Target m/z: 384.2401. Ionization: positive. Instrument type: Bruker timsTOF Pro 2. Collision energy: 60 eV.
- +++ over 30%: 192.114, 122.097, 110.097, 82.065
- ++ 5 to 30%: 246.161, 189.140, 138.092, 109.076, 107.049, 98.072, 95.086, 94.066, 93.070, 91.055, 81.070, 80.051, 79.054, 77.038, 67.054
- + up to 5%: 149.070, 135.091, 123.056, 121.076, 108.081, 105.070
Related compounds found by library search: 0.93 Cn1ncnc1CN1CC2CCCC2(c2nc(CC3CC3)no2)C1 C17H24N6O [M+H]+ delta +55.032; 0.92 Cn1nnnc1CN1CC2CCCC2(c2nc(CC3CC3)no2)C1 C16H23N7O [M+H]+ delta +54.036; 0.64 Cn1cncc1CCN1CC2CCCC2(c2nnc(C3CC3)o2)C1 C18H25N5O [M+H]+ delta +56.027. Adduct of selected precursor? [M+H]+. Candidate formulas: C12H31FN9O2P (+1.5 ppm), C21H29N5O2 (+1.8 ppm), C16H27F2N9 (-7.6 ppm), C19H28F3N5 (+8.2 ppm); 35 CHNOPSFCl formulas within 10 ppm. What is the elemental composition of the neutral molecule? C21H29N5O2. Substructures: tertiary amine; pyrrolidine. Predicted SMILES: C(c1noc(C23CCCC2CN(Cc2nc(C4CCCC4)no2)C3)n1)C1CC1.
